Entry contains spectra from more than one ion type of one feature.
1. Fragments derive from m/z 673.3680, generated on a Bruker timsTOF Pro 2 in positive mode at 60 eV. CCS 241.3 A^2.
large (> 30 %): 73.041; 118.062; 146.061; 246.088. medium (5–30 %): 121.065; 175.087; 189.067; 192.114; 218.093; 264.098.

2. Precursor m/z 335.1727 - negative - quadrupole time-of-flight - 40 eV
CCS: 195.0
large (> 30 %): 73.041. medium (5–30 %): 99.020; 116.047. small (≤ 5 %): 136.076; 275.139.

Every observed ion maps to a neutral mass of 336.1804 from 673.3680 as [2M+H]+, 336.1800 from 335.1727 as [M-H]-.
{"formula": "C16H24N4O4", "fragments": "from the [M-H]- precursor, 116.047 C3H6N3O2-; 99.020 C3H3N2O2-; 73.041 C2H5N2O-", "smiles": "O(Cc1cccc(CNC(=O)NC(C(N)=O)C(N)=O)c1)C(C)(C)C"}
